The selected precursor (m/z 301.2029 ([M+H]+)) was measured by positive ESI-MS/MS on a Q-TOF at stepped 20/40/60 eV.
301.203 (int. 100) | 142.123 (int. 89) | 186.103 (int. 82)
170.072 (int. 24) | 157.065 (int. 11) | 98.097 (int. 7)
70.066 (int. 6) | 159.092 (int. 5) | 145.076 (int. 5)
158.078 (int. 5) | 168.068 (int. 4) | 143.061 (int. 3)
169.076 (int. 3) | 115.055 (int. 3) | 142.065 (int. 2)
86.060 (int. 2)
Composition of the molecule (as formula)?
C17H24N4O
Elucidated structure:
c1(NCCN2CCOC(C)(C)C2)ncnc2cccc(C)c12
